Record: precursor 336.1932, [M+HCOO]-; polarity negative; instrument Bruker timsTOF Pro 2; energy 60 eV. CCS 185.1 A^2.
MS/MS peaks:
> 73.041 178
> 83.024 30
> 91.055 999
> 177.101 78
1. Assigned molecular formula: C16H25N3O2
2. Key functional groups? amide; urea; benzene ring
3. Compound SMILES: CC(C)C(C)NC(=O)NCC(=O)NCCc1ccccc1
